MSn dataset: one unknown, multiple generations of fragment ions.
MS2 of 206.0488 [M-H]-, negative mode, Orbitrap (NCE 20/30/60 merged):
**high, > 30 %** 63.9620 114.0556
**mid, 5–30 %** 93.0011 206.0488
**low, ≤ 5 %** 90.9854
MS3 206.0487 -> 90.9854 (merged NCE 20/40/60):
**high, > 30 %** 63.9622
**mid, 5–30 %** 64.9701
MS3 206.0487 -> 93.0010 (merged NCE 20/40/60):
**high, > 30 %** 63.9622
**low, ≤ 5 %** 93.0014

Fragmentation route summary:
C7H12NO4S- -(C5H9NO2)-> C2H3O2S-
C7H12NO4S- -(C5H7NO2)-> C2H5O2S-
Which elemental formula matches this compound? C7H13NO4S. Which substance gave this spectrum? N-(ethylsulfonyl)-DL-proline. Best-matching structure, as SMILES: CCS(=O)(=O)N1CCCC1C(=O)O.
